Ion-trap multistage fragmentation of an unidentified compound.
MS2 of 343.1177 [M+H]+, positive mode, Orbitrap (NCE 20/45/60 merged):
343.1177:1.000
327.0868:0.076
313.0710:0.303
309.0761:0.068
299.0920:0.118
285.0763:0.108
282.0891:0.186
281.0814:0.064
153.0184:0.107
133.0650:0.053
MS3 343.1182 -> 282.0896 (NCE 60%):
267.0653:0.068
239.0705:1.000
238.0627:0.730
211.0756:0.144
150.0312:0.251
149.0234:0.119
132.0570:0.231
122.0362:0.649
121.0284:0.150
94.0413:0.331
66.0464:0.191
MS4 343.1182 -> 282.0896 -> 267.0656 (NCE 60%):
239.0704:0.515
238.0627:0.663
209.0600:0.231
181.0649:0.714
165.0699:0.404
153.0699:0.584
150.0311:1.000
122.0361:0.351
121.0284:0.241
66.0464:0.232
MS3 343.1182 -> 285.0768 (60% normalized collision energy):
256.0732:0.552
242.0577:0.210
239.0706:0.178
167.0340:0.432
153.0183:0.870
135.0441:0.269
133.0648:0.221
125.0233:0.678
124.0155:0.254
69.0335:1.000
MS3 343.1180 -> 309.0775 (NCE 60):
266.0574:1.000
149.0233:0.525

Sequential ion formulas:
C19H19O6+ -(C2H5O2)-> C17H14O4+ -(CH3)-> C16H11O4+
C19H19O6+ -(C3H6O)-> C16H13O5+
C19H19O6+ -(CH6O)-> C18H13O5+
Formula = C19H18O6
Np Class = Shikimates and Phenylpropanoids / Flavonoids
Smiles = COc1ccc(-c2cc(=O)c3c(OC)c(OC)c(OC)cc3o2)cc1
Name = Scutellarein tetramethyl ether
Reported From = Orthosiphon grandiflorus, Orthosiphon aristatus and others
